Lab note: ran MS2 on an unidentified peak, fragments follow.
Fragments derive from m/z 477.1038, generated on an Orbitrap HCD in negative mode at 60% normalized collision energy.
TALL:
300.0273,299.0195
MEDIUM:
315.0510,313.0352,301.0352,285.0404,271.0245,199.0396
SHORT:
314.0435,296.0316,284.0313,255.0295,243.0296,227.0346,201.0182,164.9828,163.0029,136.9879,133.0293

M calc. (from [M-H]-): 477.1038 + 1.0073 = 478.1111 Da
Formula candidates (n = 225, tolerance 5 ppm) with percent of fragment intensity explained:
C22H22O12 -0.1 ppm, 98%
C22H21F3N4OS2 +0.4 ppm, 96%
C23H21ClF2N2O5 +0.8 ppm, 97%
C17H24F5N2O4PS -0.8 ppm, 99%
Rather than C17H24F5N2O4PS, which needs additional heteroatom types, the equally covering C22H22O12 is selected (-0.1 ppm, RDBE 12).
Product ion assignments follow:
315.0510 C16H11O7-, loss of an anhydrohexose (C6H10O5)
313.0352 C16H9O7-, loss of C6H12O5
301.0352 C15H9O7-, loss of C7H12O5
300.0273 C15H8O7-, loss of C7H13O5
299.0195 C15H7O7-, loss of C7H14O5
285.0404 C15H9O6-, loss of C7H12O6
271.0245 C14H7O6-, loss of C8H14O6
Putative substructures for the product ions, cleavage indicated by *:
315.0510 *Oc1cc2oc(-c3ccc(O)c(O)c3)cc(=O)c2c(O)c1OC
313.0352 *Oc1cc2oc(-c3ccc(O)c(O)c3)cc(=O)c2c(O)c1OC
301.0352 *Oc1cc2oc(-c3ccc(O)c(O)c3)cc(=O)c2c(O)c1O*
300.0273 *Oc1cc2oc(-c3ccc(O)c(O)c3)cc(=O)c2c(O)c1O*
Here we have Nepitrin, C22H22O12, whose SMILES is COc1c(OC2OC(CO)C(O)C(O)C2O)cc2oc(-c3ccc(O)c(O)c3)cc(=O)c2c1O.
How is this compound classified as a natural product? Shikimates and Phenylpropanoids / Flavonoids / Flavones
